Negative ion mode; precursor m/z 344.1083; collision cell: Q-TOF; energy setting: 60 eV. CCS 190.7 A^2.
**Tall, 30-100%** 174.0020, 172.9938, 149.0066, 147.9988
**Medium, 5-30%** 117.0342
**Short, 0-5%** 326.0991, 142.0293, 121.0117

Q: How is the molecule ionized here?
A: [M-H]-
Q: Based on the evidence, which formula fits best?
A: C17H19N3O3S
Q: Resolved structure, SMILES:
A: CC(=O)N1CCCC(c2nc(-c3ccc(O)c(C(N)=O)c3)cs2)C1
